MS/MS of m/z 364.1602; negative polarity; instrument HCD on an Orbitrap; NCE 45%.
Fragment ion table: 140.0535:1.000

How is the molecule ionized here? [M-H]-
Candidate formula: C20H23N5S
Which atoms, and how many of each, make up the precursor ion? C20H22N5S-
What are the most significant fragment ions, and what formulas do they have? 140.0535 C7H10NS-
Deduced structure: CC(C)(C)c1csc(CNc2nc(-c3cccnc3)nc3c2CCC3)n1
